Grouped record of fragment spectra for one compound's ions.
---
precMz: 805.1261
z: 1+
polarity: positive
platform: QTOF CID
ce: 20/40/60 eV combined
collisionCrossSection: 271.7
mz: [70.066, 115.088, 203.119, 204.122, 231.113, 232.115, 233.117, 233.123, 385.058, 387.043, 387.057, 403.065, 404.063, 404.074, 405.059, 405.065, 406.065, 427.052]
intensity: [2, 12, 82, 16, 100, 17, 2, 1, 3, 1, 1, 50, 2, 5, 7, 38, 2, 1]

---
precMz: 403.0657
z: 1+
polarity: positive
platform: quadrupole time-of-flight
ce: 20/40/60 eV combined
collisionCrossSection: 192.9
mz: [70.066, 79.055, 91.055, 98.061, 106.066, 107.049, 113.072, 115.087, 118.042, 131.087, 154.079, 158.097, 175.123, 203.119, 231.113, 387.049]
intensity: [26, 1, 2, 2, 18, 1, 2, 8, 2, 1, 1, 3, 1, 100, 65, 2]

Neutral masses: 402.0594 from 805.1261 as [2M+H]+; 402.0584 from 403.0657 as [M+H]+.
{"formula": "C19H19BrN2O3", "fragments": "from the [M+H]+ precursor, 231.113 C13H15N2O2+; 203.119 C12H15N2O+; 115.087 C5H11N2O+; 106.066 C7H8N+; 70.066 C4H8N+", "smiles": "O=C1NCCCC1NC(=O)C(Oc1ccc(Br)cc1)c1ccccc1"}
